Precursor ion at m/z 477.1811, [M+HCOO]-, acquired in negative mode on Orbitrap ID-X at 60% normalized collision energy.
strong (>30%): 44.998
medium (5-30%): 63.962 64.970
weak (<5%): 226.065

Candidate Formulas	C16H26ClF5N6 (+0.3 ppm), C21H28N4O4S (-0.5 ppm), C18H35ClFO6P (-3.4 ppm); 86 CHNOPSFCl formulas within 5 ppm
Formula	C21H28N4O4S
Smiles	COc1ccc(CC(=O)NCCCS(=O)(=O)N2CCN(c3ccccn3)CC2)cc1
